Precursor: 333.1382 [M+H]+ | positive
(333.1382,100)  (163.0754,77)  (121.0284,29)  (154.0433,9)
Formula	C16H20N4O2S
Smiles	Cc1nnc(N2CC(NC(=O)c3ccc(OC(C)C)cc3)C2)s1
Instrument	Orbitrap ID-X
Collision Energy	NCE 20%
